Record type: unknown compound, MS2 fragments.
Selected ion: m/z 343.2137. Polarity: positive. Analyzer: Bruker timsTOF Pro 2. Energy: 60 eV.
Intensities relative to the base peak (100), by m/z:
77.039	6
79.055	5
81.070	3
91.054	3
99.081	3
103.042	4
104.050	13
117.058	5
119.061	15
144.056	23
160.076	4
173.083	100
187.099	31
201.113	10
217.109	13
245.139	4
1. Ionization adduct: [M+H]+
2. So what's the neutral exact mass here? 342.2056
3. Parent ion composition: C19H27N4O2+
4. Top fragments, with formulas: 187.099 C10H11N4+; 173.083 C9H9N4+; 144.056 C8H6N3+
5. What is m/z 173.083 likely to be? C9H9N4+
6. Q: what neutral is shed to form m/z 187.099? C9H16O2
7. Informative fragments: 77.039 = phenyl
8. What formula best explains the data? C19H26N4O2
9. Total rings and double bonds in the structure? 9
10. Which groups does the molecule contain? aniline nitrogen; benzene ring
11. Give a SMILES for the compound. C1CCOCCN1c1nnc(-c2ccccc2)n1CC1(C)CCCO1
